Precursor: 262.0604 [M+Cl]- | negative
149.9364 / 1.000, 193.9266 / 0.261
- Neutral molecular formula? C9H13N3O4
- Instrument: Orbitrap ID-X
- CE: 15% (normalized)
